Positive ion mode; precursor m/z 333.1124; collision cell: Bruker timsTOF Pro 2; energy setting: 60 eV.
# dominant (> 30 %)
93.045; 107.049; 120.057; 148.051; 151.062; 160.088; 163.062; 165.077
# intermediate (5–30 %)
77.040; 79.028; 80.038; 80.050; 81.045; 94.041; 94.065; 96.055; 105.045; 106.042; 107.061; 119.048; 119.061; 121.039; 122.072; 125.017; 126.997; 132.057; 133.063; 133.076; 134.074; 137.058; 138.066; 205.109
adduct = [M+H]+
formula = C16H17ClN4O2
groups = amide; benzene ring; piperidine; aryl chloride
smiles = NC(=O)c1cncc(N2CCC(Oc3ccccc3Cl)CC2)n1
